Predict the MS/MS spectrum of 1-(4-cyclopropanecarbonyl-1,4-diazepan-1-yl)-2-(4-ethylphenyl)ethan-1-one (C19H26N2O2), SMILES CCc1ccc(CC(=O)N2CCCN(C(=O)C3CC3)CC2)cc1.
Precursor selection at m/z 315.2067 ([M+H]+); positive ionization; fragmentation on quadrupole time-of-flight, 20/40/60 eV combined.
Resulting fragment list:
strong (>30%): 101.1079 [C5H13N2+] 119.0860 [C9H11+] 169.1345 [C9H17N2O+] 247.1814 [C15H23N2O+] 315.2071 [C19H27N2O2+]
medium (5-30%): 91.0548 [C7H7+] 117.0706 [C9H9+] 126.0919 [C7H12NO+] 204.1391 [C13H18NO+]
weak (<5%): 103.0549 [C8H7+] 104.0624 [C8H8+]
